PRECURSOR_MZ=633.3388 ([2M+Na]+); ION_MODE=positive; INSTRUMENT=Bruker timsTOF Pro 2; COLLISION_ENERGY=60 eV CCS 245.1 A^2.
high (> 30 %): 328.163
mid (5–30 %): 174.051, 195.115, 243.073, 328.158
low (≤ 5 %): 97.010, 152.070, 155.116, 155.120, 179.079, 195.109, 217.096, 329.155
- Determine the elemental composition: C16H23N3O3
- SMILES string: CC(=O)Nc1cccc(OCCNC(=O)NC2CCCC2)c1
